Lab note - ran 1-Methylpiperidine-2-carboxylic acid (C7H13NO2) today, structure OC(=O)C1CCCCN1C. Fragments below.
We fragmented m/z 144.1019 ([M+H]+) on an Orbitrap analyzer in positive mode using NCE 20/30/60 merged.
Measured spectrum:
# m/z Int.
144.1016 532
98.0961 999
70.0648 395
68.0491 21
42.0337 74
